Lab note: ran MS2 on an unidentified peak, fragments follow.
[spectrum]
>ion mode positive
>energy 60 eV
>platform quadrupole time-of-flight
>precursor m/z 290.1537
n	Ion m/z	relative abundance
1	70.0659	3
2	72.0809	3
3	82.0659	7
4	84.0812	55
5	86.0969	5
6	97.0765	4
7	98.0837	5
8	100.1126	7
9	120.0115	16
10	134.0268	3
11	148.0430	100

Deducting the [M+H]+ adduct from the precursor gives 290.1537 - 1.0073 = 289.1464 Da.
Q: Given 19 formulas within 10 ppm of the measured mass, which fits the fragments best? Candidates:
C10H17F2N7O +0.5 ppm, 100%
C12H23N3O3S +1.4 ppm, 100%
C13H16FN7 +4.5 ppm, 100%
Product-ion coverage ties C12H23N3O3S with C13H16FN7; formula assigned as C12H23N3O3S (+1.4 ppm, RDBE 3).
So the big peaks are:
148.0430 C5H10NO2S+, loss of C7H14N2O
120.0115 C3H6NO2S+, loss of C9H18N2O
100.1126 C6H14N+, loss of C6H10N2O3S
98.0837 C5H10N2+, loss of C7H14NO3S
97.0765 C5H9N2+, loss of C7H15NO3S
86.0969 C5H12N+, loss of C7H12N2O3S
84.0812 C5H10N+, loss of C7H14N2O3S
82.0659 C5H8N+, loss of C7H16N2O3S
72.0809 C4H10N+, loss of C8H14N2O3S
Taken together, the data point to CCC1C(=O)NCCCN1CCN1CCCS1(=O)=O (C12H23N3O3S).
Isomers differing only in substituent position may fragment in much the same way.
